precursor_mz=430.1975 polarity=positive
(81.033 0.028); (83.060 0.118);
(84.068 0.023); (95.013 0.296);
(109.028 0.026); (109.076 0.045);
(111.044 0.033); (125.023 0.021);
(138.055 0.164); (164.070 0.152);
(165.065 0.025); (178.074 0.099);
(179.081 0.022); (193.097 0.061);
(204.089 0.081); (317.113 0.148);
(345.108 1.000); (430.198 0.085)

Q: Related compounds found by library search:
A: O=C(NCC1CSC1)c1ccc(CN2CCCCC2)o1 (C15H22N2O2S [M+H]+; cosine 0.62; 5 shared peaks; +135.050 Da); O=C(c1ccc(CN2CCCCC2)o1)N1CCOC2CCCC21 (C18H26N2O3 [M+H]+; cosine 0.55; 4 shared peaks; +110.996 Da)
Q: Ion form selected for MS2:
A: [M+H]+
Q: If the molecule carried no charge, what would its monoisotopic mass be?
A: 429.1900
Q: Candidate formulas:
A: C22H27N3O6 (+0.6 ppm), C18H31F3NO5P (+2.4 ppm), C19H34ClF2NO3S (-3.2 ppm), C16H28F4N5O2P (-3.4 ppm); 59 CHNOPSFCl formulas within 5 ppm
Q: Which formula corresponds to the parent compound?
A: C22H27N3O6
Q: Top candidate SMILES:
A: O=C(COc1coc(CN2CCN(C(=O)c3ccco3)CC2)cc1=O)N1CCCCC1
Q: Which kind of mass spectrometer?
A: Orbitrap ID-X, MSn scans merged into one pseudo-MS2
Q: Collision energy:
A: NCE 20/30/40/60 merged
